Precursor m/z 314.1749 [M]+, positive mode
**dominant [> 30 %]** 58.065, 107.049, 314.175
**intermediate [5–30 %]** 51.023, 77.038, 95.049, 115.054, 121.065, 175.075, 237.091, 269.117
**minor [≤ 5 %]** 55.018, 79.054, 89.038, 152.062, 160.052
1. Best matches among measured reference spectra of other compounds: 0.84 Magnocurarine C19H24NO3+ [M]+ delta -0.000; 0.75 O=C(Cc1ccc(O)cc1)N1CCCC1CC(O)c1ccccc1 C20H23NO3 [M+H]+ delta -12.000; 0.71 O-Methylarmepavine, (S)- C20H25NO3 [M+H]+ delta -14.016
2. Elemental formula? C19H24NO3+
3. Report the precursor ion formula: C19H24NO3+
4. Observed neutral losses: C2H7N (dimethylamine or ethylamine) to 269.117
5. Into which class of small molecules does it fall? Isoquinolines and derivatives
6. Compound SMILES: COc1cc2c(cc1O)CC[N+](C)(C)C2Cc1ccc(O)cc1
7. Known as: Lotusine
8. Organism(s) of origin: Nelumbo nucifera, Magnolia officinalis
9. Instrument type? Orbitrap ID-X, MSn scans merged into one pseudo-MS2
10. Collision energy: stepped or merged NCE 20/30/40/45/60
